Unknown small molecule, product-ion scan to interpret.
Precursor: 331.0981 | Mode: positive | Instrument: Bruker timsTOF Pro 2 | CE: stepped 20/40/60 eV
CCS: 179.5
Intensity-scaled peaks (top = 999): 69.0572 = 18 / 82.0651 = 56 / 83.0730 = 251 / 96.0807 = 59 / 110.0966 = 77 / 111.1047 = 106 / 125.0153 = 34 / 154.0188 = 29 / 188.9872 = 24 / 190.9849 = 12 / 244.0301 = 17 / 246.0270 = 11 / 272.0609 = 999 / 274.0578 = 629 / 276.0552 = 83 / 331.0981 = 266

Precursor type [M+H]+; M(neutral) = 331.0981 - 1.0073 = 330.0908 Da.
Considering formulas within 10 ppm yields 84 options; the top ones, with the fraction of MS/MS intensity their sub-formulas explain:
C15H20Cl2N2O2 +1.9 ppm, 72%
C14H20ClN2O3P +2.5 ppm, 72%
C8H13F3N6O5 +2.6 ppm, 71%
C14H14N6O2S +2.8 ppm, 71%
C13H16ClFN4O3 +4.0 ppm, 71%
Fragment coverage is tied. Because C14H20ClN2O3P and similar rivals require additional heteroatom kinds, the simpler C15H20Cl2N2O2 is chosen (+1.9 ppm; RDBE 6).
Candidate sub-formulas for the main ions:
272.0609 C13H16Cl2NO+, loss of C2H5NO
125.0153 C7H6Cl+, loss of C8H15ClN2O2; chlorobenzyl
111.1047 C7H13N+, loss of C8H8Cl2NO2
110.0966 C7H12N+, loss of C8H9Cl2NO2
96.0807 C6H10N+, loss of C9H11Cl2NO2
83.0730 C5H9N+, loss of C10H12Cl2NO2
82.0651 C5H8N+, loss of C10H13Cl2NO2
Possible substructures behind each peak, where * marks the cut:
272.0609 *C1CCCCN1CCOc1cc(Cl)cc(Cl)c1
111.1047 *CCN1CCCCC1*
110.0966 *CCN1CCCCC1*
96.0807 *CN1CCCCC1*
This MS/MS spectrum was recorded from CNC(=O)C1CCCCN1CCOc1cc(Cl)cc(Cl)c1, which has the formula C15H20Cl2N2O2.
